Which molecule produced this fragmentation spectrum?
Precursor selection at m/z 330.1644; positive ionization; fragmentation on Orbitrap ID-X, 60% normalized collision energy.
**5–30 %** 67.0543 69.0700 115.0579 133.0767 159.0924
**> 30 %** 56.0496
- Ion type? [M+H]+
- Exact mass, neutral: 329.1562
- Formula, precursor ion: C18H24N3OS+
- Annotate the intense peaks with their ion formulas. 159.0924 C10H11N2+, 67.0543 C5H7+, 56.0496 C3H6N+
- Determine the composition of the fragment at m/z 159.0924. C10H11N2+
- To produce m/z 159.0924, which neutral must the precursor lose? C8H13NOS
- Neutral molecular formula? C18H23N3OS
- Total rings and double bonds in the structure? 9
- Substructure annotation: amide, thioether, benzene ring, imidazole
- Structure, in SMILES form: Cc1nc2ccccc2n1C1CN(C(=O)CSC2CCCC2)C1
